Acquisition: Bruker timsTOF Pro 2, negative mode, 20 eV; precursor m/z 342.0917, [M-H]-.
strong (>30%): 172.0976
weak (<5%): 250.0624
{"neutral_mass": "343.0987", "formula": "C16H19ClFNO4", "fragments": "172.0976 C8H14NO3-", "name": "3-[2-(2-chloro-6-fluorophenyl)-N-(oxan-4-yl)acetamido]propanoic acid", "smiles": "O=C(O)CCN(C(=O)Cc1c(F)cccc1Cl)C1CCOCC1"}
